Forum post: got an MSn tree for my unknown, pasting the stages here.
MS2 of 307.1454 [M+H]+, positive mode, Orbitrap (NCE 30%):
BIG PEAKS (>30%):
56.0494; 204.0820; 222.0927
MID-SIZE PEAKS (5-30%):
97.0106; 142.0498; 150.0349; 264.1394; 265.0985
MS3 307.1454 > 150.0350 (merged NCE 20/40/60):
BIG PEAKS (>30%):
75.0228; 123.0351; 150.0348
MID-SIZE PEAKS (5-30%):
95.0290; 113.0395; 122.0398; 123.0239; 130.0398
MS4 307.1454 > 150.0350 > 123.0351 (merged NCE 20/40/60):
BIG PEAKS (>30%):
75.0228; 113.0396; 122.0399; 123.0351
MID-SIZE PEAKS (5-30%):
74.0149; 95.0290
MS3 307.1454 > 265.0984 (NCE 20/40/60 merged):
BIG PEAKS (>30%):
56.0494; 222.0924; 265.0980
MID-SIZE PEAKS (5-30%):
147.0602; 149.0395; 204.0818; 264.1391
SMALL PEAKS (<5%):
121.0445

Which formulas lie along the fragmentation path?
C16H20FN2O3+ -(C8H15NO2)-> C8H5FNO+
C16H20FN2O3+ -(C3H6)-> C13H14FN2O3+
- Empirical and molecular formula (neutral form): C16H19FN2O3
- Compound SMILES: CC1=C(C(=O)OC(C)C)C(c2ccccc2F)NC(=O)N1C
